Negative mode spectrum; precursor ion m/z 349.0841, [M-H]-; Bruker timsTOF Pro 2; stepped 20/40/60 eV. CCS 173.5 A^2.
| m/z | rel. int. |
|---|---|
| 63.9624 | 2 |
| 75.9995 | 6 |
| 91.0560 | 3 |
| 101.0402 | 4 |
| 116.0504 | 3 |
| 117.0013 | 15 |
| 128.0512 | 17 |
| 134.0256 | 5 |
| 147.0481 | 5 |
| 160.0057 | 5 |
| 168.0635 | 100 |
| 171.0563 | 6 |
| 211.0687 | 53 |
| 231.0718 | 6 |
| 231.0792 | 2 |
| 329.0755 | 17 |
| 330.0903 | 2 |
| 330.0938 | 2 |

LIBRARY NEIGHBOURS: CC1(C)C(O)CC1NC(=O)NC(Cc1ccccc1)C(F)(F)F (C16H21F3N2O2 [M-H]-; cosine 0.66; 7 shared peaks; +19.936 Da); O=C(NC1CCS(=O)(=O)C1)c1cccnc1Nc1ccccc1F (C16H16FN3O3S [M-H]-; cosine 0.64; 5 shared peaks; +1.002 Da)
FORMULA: C14H17F3N2O3S
NEUTRAL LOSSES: FH (hydrogen fluoride) to 329.0755
RDBE: 6
GROUPS: sulfone; urea; benzene ring; trifluoromethyl
SMILES: O=C(NC1CCS(=O)(=O)C1)NC(Cc1ccccc1)C(F)(F)F
NAME: 3-(1,1-dioxo-1lambda6-thiolan-3-yl)-1-(1,1,1-trifluoro-3-phenylpropan-2-yl)urea
